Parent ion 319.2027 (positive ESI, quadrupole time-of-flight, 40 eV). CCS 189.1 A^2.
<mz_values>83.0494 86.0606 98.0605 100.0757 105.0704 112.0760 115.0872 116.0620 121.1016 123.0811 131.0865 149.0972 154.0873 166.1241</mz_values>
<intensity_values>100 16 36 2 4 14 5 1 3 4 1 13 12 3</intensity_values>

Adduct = [M+H]+
Formula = C18H26N2O3
Fragments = 98.0605 C5H8NO+; 86.0606 C4H8NO+; 83.0494 C5H7O+
Smiles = Cc1cc(C)cc(OCCNC(=O)CCNC(=O)C2CC2C)c1
